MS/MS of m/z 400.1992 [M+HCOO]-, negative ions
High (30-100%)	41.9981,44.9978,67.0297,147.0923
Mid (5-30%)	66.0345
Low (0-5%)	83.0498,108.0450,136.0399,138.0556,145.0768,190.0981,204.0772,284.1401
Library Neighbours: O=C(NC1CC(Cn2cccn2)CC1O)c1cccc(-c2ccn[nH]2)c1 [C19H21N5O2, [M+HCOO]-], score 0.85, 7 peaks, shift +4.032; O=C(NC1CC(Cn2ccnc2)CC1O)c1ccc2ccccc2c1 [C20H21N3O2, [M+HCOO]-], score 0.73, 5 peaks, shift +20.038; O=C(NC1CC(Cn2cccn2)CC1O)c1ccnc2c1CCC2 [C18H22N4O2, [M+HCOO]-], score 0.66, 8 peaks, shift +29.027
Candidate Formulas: C19H25N5O2 (+0.5 ppm), C16H29ClF3N3 (+2.2 ppm), C13H31Cl2N7 (-2.3 ppm), C14H26ClN9 (+2.9 ppm), C17H30N3O3P (-4.2 ppm); 17 CHNOPSFCl formulas within 5 ppm
Formula: C19H25N5O2
Precursor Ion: C20H26N5O4-
Smiles: Cc1nc(C2CC2)nc(C)c1C(=O)NC1CC(Cn2cccn2)CC1O
Instrument: Orbitrap ID-X
Collision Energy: 60% (normalized)
